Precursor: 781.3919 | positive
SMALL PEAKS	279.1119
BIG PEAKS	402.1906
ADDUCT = [2M+Na]+
FORMULA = C21H25N5O2
SMILES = N(C)(CCc1noc(C)n1)C(=O)c1nn(-c2ccc(C)cc2C)c2c1CCC2
INSTRUMENT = Bruker timsTOF Pro 2
COLLISION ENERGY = 40 eV
CCS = 276.6
